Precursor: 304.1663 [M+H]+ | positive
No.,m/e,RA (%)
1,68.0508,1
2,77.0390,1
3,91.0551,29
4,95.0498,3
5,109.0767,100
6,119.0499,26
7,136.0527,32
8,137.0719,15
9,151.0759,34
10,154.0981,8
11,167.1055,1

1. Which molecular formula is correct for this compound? C16H21N3O3
2. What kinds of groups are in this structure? amide, phenol, methoxy, benzene ring, pyrazole
3. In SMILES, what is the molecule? COc1cc(CCNC(=O)Cc2c(C)n[nH]c2C)ccc1O
4. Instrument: Bruker timsTOF Pro 2
5. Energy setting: 40 eV
6. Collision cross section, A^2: 162.3
